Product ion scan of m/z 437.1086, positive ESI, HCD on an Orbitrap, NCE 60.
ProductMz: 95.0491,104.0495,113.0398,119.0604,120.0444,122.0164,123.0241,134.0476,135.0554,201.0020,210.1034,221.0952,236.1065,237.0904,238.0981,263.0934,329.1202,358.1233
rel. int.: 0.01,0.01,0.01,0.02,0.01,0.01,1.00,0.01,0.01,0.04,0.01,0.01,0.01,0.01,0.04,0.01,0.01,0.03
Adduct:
[M+H]+
Ion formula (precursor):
C22H18FN4O3S+
Suggest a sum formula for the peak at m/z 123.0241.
C7H4FO+
Identify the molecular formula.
C22H17FN4O3S
Substructure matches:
amide, sulfone, benzene ring, aryl fluoride
What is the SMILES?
CS(=O)(=O)c1ccc(F)c(C(=O)Nc2ccc(-c3nc(-c4ccccc4)n[nH]3)cc2)c1
